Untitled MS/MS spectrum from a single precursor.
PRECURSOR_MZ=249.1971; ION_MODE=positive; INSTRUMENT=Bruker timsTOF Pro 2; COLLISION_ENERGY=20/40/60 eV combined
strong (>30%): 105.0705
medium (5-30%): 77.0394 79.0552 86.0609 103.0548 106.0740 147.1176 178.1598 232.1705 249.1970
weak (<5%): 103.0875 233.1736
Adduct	[M+H]+
Formula	C15H24N2O
Smiles	c1cc(C)ccc1CC(CC)N(C)C(=O)CCN
